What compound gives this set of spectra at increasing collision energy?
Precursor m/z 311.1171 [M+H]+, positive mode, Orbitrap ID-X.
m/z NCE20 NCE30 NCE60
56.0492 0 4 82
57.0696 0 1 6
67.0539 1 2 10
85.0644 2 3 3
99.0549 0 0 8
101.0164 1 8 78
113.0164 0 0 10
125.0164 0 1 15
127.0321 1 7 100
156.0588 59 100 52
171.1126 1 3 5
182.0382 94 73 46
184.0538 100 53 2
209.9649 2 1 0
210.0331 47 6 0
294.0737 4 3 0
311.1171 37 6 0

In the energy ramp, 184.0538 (C7H10N3OS+) starts as the base peak and 127.0321 (C5H7N2S+) ends as it.
Label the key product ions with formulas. 210.0331 C8H8N3O2S+, 184.0538 C7H10N3OS+, 182.0382 C7H8N3OS+, 156.0588 C6H10N3S+, 127.0321 C5H7N2S+, 125.0164 C5H5N2S+, 101.0164 C3H5N2S+, 56.0492 C3H6N+
So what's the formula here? C13H18N4O3S
Structural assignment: O=C(NC1CCOCC1)N1CCN(c2nccs2)C(=O)C1
